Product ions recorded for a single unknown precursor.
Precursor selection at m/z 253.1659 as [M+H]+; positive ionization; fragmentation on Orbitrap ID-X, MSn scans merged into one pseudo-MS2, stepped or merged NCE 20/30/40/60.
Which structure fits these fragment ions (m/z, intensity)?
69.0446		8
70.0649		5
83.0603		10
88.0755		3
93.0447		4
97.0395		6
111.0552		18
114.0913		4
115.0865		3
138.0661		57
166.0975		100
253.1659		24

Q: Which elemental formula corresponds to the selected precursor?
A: C12H21N4O2+
Q: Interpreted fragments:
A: 166.0975 C8H12N3O+, 138.0661 C6H8N3O+, 111.0552 C5H7N2O+, 97.0395 C4H5N2O+, 93.0447 C5H5N2+, 83.0603 C4H7N2+, 70.0649 C4H8N+, 69.0446 C3H5N2+
Q: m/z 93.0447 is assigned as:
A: C5H5N2+
Q: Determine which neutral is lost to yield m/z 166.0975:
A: C4H9NO
Q: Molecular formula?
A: C12H20N4O2
Q: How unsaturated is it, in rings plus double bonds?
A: 5
Q: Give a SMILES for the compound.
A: CCn1ccnc(N2CCN(CCO)CC2)c1=O
